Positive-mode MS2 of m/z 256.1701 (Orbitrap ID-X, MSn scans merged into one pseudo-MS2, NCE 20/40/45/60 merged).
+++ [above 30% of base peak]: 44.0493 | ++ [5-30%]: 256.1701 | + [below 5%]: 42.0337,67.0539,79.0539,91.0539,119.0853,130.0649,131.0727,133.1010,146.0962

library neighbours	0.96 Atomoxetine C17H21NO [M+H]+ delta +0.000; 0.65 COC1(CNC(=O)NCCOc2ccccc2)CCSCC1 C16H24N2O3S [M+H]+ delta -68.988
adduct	[M+H]+
candidate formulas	C9H23ClFN5 (+0.9 ppm), C17H21NO (+2.0 ppm), C14H22FNO2 (-2.5 ppm), C7H19F2N7O (+3.6 ppm)
formula	C17H21NO
fragments	146.0962 C10H12N+
